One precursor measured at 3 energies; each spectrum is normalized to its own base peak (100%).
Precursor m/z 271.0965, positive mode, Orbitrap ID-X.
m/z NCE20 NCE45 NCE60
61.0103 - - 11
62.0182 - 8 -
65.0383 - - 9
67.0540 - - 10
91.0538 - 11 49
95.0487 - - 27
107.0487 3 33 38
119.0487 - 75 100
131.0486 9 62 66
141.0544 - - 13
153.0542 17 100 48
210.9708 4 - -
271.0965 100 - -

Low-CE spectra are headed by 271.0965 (C16H15O4+); high-CE spectra are headed by 119.0487 (C8H7O+).
{"adduct": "[M+H-H2O]+", "fragments": "153.0542 C8H9O3+, 141.0544 C7H9O3+, 131.0486 C9H7O+, 119.0487 C8H7O+, 107.0487 C7H7O+, 95.0487 C6H7O+, 91.0538 C7H7+", "formula": "C16H16O5", "class": "Phenylpropanoids and polyketides / Linear 1,3-diarylpropanoids", "np_class": "Shikimates and Phenylpropanoids / Flavonoids / Chalcones", "smiles": "c1c(O)cc(O)c(CCC(=O)c2ccc(O)cc2)c1OC", "name": "Loureirin D", "reported_from": "Dracaena cochinchinensis"}
